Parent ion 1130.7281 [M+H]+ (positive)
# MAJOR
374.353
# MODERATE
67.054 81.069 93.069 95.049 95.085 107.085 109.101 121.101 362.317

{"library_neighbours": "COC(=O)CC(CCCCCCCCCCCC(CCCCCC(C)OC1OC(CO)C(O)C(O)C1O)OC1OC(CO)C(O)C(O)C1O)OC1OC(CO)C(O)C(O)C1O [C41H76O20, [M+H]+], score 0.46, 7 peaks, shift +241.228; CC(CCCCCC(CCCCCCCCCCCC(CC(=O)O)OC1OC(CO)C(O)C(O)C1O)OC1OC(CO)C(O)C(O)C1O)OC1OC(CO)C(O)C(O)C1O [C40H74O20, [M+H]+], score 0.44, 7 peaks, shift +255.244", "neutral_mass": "1129.7237", "formula": "C58H103N3O18", "class": "Phenylpropanoids and polyketides / Macrolides and analogues", "smiles": "CN=C(N)NCCCCCC=C(C)CC(C)C1OC(=O)C(C)C(O)C=CC(C)C(O)CC(O)C(C)C(O)CCC(C)C(O)CC2(O)OC(CC(OC(=O)CC(=O)O)CC(O)CC(O)C(C)C(O)C(C)=CCCC1C)CC(O)C2O", "name": "Guanidylfungin A", "reported_from": "Streptomyces hygroscopicus", "instrument": "Orbitrap ID-X", "collision_energy": "NCE 45"}
